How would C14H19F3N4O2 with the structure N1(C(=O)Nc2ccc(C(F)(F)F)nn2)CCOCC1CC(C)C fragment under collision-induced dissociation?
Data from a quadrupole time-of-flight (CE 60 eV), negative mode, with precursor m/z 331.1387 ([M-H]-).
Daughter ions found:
MZ: [162.0285,111.9998,94.0089,188.0077,114.0158,132.0062,108.9898,160.0007,135.0169,74.0024,116.9958]
RelativeIntensity: [999,774,732,297,235,209,175,115,80,58,24]
label: ["C5H3F3N3-","C5F2N-",null,"C6HF3N3O-","C5H2F2N-","C5HF3N-",null,null,null,null,null]
